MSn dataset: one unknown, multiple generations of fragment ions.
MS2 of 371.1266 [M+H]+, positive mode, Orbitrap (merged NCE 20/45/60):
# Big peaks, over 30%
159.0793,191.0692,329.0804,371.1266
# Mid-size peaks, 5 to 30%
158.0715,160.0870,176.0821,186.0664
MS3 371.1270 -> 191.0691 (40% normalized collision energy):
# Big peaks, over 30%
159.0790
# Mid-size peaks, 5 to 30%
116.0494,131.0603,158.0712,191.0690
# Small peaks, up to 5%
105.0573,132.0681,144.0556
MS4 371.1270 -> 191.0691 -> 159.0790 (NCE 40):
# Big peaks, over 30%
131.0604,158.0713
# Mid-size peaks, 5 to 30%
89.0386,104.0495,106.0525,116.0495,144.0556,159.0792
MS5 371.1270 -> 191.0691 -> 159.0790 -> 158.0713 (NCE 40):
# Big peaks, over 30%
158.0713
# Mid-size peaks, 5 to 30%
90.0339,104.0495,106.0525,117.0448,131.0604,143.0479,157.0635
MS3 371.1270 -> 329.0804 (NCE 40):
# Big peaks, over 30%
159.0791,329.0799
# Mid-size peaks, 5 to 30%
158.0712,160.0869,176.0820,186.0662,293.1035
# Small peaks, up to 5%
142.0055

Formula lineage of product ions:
C19H20ClN4O2+ -(C3H6)-> C16H14ClN4O2+
Chemical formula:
C19H19ClN4O2
Structure, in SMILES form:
CCCOc1ccc(NC(=O)c2cncc(-c3cnn(C)c3)c2)cc1Cl
